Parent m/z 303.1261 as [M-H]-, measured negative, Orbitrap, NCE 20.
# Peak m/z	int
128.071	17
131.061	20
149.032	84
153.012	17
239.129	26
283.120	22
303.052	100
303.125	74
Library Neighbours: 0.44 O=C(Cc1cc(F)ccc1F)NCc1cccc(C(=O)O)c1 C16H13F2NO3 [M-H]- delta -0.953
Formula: C15H17FN4O2
